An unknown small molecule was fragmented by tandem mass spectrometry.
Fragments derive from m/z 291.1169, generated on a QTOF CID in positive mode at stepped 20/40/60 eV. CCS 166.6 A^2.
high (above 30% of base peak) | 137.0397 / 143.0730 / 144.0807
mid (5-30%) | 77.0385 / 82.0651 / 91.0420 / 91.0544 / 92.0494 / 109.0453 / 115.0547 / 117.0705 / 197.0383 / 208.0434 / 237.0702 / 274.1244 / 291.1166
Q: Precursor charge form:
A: [M+H-H2O]+
Q: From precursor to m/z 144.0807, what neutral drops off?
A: C5H9NO2S
Q: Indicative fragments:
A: 77.0385 = phenyl
Q: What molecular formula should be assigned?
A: C15H20N2O3S
Q: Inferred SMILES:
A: CC#CCNc1cccc(S(=O)(=O)N2CCC(O)CC2)c1
